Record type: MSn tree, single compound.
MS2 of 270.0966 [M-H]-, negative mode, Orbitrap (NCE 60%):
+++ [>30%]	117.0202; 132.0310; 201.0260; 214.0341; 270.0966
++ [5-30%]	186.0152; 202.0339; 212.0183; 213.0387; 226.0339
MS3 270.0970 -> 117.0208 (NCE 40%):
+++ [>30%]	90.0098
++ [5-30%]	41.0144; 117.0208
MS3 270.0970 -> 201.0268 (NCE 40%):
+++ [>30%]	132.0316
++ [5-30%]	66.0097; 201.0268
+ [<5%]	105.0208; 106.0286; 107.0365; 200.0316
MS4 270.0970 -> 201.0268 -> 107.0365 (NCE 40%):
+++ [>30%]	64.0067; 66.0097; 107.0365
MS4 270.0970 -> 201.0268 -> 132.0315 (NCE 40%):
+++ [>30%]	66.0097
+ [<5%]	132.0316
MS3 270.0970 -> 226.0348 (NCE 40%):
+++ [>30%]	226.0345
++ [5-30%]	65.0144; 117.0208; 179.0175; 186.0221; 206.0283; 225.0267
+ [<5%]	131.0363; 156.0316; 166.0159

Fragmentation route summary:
C11H11F3N5- -(C6H10F3N)-> C5HN4-
C11H11F3N5- -(C3H8)-> C8H3F3N5-
Suggest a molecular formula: C11H12F3N5. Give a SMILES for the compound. FC(F)(F)c1nc(N2CCCCC2)c2[nH]cnc2n1.
